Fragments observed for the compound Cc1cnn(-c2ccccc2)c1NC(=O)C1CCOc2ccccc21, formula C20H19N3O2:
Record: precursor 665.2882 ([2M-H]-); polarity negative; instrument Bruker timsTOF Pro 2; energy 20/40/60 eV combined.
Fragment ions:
133.0655: 51 "C9H9O-", 172.0879: 132 "C10H10N3-", 332.1405: 999 "C20H18N3O2-"
